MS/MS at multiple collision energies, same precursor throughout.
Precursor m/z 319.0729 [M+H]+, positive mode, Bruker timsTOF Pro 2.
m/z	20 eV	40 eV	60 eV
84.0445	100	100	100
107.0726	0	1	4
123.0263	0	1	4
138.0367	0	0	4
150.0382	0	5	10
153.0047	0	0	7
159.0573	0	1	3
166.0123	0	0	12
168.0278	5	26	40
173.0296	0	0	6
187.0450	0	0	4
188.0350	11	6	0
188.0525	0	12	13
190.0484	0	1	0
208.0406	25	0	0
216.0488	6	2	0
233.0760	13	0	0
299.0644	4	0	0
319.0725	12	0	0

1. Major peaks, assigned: 208.0406 C8H9F3NS+; 188.0525 C11H10NS+; 168.0278 C8H7FNS+; 166.0123 C8H5FNS+; 84.0445 C4H6NO+
2. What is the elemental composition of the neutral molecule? C13H13F3N2O2S
3. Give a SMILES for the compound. Cc1ccc(NC(=O)C2CCC(=O)N2)c(SC(F)(F)F)c1
